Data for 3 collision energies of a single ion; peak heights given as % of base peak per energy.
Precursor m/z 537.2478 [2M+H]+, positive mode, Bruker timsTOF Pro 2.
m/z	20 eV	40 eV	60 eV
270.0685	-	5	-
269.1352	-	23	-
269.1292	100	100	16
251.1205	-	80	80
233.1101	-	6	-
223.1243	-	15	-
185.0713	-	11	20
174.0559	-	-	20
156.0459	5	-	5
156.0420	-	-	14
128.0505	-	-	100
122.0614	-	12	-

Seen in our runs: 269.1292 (C16H17N2O2+) tops the low-energy scan, 128.0505 (C9H6N+) tops the high-energy scan.
Annotated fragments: 269.1292 C16H17N2O2+; 223.1243 C15H15N2+; 185.0713 C11H9N2O+; 128.0505 C9H6N+; 122.0614 C7H8NO+
Deduce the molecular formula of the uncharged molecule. C16H16N2O2
Connectivity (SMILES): O=C(c1nccc2ccccc12)N1CC(O)C2(CC2)C1
Q: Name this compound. 5-(isoquinoline-1-carbonyl)-5-azaspiro[2.4]heptan-7-ol
